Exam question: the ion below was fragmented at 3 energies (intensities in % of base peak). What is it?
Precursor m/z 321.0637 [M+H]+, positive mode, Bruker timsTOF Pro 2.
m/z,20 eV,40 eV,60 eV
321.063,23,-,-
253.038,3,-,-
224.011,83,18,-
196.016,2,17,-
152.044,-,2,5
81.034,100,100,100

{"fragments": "224.011 C6H5F3N3OS+, 196.016 C5H5F3N3S+", "formula": "C11H11F3N4O2S", "smiles": "O=C(CSc1nncn1CC(F)(F)F)NCc1ccco1"}
